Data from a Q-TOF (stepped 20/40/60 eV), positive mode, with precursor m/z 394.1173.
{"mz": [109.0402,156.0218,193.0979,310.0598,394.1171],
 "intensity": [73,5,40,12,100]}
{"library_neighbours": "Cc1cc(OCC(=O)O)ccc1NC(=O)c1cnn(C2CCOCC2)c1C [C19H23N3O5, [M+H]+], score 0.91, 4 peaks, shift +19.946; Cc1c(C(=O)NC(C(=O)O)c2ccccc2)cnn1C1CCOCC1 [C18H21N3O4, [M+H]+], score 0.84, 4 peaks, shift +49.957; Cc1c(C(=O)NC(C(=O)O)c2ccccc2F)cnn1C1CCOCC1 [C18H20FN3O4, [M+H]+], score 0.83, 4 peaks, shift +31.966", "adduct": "[M+H]+", "neutral_mass": "393.1091", "formula": "C18H20ClN3O5", "smiles": "N(C(=O)c1cnn(C2CCOCC2)c1C)c1ccc(OCC(=O)O)c(Cl)c1"}
